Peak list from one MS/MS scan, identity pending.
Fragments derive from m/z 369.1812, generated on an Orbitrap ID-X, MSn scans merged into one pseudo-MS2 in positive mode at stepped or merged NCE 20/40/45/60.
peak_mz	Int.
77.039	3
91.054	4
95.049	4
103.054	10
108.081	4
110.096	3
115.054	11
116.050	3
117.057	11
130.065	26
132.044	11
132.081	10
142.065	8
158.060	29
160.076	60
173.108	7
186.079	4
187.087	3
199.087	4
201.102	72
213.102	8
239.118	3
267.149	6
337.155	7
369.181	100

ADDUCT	[M+H]+
FORMULA	C21H24N2O4
SMILES	COC(=O)C1=COC(C)C2CN3CCC4(C(=O)Nc5ccccc54)C3CC12
NAME	Uncarine A
